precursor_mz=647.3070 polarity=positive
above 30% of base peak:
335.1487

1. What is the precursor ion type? [2M+Na]+
2. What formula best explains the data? C17H20N4O2
3. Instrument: Bruker timsTOF Pro 2
4. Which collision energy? 60 eV
5. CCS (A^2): 242.2
